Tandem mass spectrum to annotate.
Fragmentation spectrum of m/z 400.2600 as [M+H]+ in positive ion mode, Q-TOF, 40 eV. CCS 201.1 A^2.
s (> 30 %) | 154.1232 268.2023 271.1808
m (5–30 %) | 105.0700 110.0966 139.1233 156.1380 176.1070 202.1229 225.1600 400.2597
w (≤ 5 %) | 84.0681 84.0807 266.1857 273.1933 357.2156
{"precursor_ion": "C23H34N3O3+", "diagnostic_ions": "84.0807 = tetrahydropyridinium (piperidine type)", "formula": "C23H33N3O3", "rdbe": "9", "groups": "amide; lactam; tertiary amine; benzene ring; piperazine", "smiles": "Cc1cccc(CC(=O)N2CCN(C3CCCN(C4CCOCC4)C3=O)CC2)c1"}
